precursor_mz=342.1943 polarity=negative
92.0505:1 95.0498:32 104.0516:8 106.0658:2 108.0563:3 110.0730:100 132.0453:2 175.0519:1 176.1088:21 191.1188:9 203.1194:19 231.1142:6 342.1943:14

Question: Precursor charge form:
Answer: [M-H]-
Question: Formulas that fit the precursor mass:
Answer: C18H25N5O2 (+2.2 ppm), C13H23F2N9 (-8.4 ppm), C11H30N5O5P (+9.1 ppm); 28 CHNOPSFCl formulas within 10 ppm
Question: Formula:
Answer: C18H25N5O2
Question: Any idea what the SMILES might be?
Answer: Cc1cc(NC(=O)CNc2ccc(C(=O)NC(C)(C)C)cc2)n(C)n1
Question: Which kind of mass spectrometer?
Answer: Bruker timsTOF Pro 2
Question: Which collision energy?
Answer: 40 eV
Question: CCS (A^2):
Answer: 202.9
